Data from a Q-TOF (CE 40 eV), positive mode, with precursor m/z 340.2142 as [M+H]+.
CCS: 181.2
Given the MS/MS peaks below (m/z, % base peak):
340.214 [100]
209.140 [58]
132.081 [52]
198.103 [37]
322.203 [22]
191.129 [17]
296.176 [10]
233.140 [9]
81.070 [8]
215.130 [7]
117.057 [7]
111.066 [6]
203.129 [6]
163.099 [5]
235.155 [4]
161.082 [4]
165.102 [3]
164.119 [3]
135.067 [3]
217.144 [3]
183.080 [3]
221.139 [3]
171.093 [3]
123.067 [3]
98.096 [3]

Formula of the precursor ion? C19H26N5O+
What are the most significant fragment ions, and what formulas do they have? 322.203 C19H24N5+, 209.140 C10H17N4O+, 198.103 C12H12N3+, 191.129 C10H15N4+, 132.081 C9H10N+
In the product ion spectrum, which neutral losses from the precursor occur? H2O (water) to 322.203
What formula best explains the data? C19H25N5O
List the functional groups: alcohol; aniline nitrogen; benzene ring; piperidine; pyrimidine
Canonical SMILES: OCC1CCCCN1c1cc(N2CCNc3ccccc3C2)ncn1
What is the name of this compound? {1-[6-(2,3,4,5-tetrahydro-1H-1,4-benzodiazepin-4-yl)pyrimidin-4-yl]piperidin-2-yl}methanol
